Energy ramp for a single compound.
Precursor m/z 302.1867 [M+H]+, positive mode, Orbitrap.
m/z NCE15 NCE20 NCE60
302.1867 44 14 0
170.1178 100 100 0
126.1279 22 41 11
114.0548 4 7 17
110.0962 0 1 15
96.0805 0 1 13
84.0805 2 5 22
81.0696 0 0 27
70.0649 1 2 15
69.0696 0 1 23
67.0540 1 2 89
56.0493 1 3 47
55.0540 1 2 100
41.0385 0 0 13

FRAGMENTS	126.1279 C8H16N+, 110.0962 C7H12N+, 96.0805 C6H10N+, 84.0805 C5H10N+, 81.0696 C6H9+, 70.0649 C4H8N+, 69.0696 C5H9+, 67.0540 C5H7+
FORMULA	C17H23N3O2
SMILES	c1(-c2noc(N3CCC(CC)(CO)CC3)n2)ccc(C)cc1
